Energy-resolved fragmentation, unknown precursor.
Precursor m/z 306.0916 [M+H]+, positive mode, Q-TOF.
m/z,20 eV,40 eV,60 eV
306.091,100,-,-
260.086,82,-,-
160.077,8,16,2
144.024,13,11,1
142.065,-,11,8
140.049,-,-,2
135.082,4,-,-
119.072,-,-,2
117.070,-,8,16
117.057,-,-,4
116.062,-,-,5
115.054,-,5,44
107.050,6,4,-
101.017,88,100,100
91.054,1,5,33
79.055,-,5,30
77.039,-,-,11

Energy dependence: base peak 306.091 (C14H16N3O3S+) at low CE -> 101.017 (C3H5N2S+) at high CE.
FORMULA	C14H15N3O3S
SMILES	CCC(NC(=O)c1snnc1C)(C(=O)O)c1ccccc1
